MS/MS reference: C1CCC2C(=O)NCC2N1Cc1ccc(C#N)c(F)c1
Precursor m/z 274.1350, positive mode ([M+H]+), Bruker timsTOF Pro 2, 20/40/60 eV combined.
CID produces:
<mz_array>79.055 82.029 96.045 96.081 107.030 108.027 110.060 123.092 124.076 134.040 139.087 140.094 229.114 257.109 274.136</mz_array>
<intensity_array>0.024 0.043 0.042 0.041 0.362 0.089 0.075 0.087 0.196 0.924 0.025 0.040 0.038 0.034 1.000</intensity_array>
